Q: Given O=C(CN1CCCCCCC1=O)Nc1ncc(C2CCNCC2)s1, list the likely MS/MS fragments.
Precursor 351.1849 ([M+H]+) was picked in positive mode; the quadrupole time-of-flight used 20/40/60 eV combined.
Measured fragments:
    83.0857   2 <C6H11+>
    95.0855   2 <C7H11+>
    96.0812   5 <C6H10N+>
    112.1125   27 <C7H14N+>
    140.1077   52 <C8H14NO+>
    168.1028   100 <C9H14NO2+>
    184.0910   13 <C8H14N3S+>
    351.1848   7 <C17H27N4O2S+>
